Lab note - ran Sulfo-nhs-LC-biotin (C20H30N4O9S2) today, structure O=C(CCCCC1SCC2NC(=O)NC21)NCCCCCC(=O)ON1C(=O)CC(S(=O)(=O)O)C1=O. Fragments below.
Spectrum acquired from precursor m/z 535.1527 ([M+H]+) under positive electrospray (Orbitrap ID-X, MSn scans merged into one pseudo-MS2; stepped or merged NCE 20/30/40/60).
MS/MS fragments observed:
(44.013, 76)[CH2NO+] (55.054, 59)[C4H7+] (79.054, 75)[C6H7+] (97.011, 87)[C5H5S+] (97.040, 146)[C4H5N2O+] (105.070, 66) (114.091, 424)[C6H12NO+] (123.026, 168)[C7H7S+] (166.069, 132)[C9H12NS+] (226.101, 241)[C10H16N3OS+] (227.085, 1000) (340.170, 143)
